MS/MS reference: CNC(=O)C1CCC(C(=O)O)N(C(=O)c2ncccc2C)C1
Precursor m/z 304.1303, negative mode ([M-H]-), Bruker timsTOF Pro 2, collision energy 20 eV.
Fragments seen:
+++, >30%: 232.146 260.140 304.130
++, 5-30%: 112.076 135.056 203.119
+, <5%: 124.076 175.124
Ion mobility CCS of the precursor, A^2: 180.8
